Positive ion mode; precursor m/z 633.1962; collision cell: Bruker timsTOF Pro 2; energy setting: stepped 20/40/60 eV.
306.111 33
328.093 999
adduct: [2M+Na]+
formula: C14H15F4NO2
precursor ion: C28H30F8N2NaO4+
